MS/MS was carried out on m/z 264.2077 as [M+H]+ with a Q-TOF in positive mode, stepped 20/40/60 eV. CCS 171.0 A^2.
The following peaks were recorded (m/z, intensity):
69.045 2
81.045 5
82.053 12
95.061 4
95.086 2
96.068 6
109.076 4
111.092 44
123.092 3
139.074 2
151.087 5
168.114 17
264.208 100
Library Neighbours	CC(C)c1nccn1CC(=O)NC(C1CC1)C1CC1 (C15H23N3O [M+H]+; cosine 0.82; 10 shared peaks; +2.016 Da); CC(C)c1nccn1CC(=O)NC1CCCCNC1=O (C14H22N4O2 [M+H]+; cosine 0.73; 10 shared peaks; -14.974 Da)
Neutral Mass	263.1998
Formula	C15H25N3O
Precursor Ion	C15H26N3O+
Fragments	168.114 C8H14N3O+, 151.087 C8H11N2O+, 111.092 C6H11N2+, 109.076 C6H9N2+, 96.068 C5H8N2+, 95.061 C5H7N2+, 82.053 C4H6N2+, 81.045 C4H5N2+
Name	N-cycloheptyl-2-(2-propyl-1H-imidazol-1-yl)acetamide
Smiles	C1CCCCC(NC(=O)Cn2ccnc2CCC)C1
